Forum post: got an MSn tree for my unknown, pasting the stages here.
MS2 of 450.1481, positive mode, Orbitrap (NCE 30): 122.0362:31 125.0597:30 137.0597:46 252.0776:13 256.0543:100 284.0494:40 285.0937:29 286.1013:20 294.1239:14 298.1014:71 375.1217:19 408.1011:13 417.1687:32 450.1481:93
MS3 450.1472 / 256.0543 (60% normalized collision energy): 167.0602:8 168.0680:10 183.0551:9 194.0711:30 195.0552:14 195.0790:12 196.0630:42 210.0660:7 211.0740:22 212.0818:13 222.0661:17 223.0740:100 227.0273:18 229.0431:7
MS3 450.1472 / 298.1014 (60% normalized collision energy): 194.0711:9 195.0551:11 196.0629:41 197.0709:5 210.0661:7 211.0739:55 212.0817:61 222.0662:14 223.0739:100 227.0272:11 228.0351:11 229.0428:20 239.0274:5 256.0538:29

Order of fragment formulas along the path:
C24H24N3O4S+, minus C11H14O3 gives C13H10N3OS+
C24H24N3O4S+, minus C8H8O3 gives C16H16N3OS+
Adduct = [M+H]+
Formula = C24H23N3O4S
Smiles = COc1ccccc1OCC(=O)Nc1ccc2c(c1)Sc1ncccc1C(=O)N2C(C)C
